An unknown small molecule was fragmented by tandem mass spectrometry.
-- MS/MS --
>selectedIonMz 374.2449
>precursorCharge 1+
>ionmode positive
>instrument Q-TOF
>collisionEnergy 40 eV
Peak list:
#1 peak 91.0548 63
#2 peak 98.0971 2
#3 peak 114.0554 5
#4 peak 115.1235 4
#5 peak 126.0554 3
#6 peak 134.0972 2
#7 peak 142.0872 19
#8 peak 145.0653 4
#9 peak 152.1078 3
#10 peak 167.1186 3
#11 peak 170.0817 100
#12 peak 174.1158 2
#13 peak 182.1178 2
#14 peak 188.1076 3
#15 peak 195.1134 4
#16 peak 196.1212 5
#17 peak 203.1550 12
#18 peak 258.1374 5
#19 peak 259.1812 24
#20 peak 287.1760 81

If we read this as [M+H]+, the neutral should be 374.2449 - 1.0073 = 373.2376 Da.
There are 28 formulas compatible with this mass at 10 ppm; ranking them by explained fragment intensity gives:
C21H31N3O3 +2.9 ppm, 100%
C15H32N7O2P +5.7 ppm, 98%
C14H31N9OS +1.1 ppm, 87%
Chosen: C21H31N3O3. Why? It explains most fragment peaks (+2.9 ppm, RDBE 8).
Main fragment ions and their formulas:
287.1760 C17H23N2O2+, loss of morpholine (C4H9NO)
259.1812 C16H23N2O+, loss of C5H9NO2
258.1374 C15H18N2O2+, loss of C6H14NO
203.1550 C13H19N2+, loss of C8H13NO3
196.1212 C10H16N2O2+, loss of C11H16NO
170.0817 C8H12NO3+, loss of C13H20N2
142.0872 C7H12NO2+, loss of C14H20N2O
114.0554 C5H8NO2+, loss of C16H24N2O
91.0548 C7H7+, loss of C14H25N3O3; benzyl/tropylium
Explained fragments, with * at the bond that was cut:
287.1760 *C(=O)CCC(=O)N1CCN(Cc2ccccc2)C(CC)C1
259.1812 *CCC(=O)N1CCN(Cc2ccccc2)C(CC)C1
258.1374 *C(=O)CCC(=O)N1CCN(Cc2ccccc2)C(*)C1
203.1550 *N1CCN(Cc2ccccc2)C(CC)C1
Annotation: CCC1CN(C(=O)CCC(=O)N2CCOCC2)CCN1Cc1ccccc1, C21H31N3O3
